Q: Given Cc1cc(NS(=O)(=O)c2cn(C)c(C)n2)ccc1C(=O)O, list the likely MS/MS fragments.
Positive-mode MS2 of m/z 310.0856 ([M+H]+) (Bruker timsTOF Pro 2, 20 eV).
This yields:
97.077 5
134.061 100
151.063 19
159.023 40
177.034 3
266.096 7
292.076 14
310.086 26
